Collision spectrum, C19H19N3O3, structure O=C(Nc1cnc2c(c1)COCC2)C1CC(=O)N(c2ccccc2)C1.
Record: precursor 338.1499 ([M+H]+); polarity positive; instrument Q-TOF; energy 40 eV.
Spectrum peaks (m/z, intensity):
Ion m/z & norm. int. \\
205.0978 & 1.000 \\
233.0928 & 0.299 \\
106.0654 & 0.229 \\
203.0822 & 0.113 \\
175.0873 & 0.088 \\
245.0930 & 0.066 \\
215.0829 & 0.039 \\
151.0871 & 0.037 \\
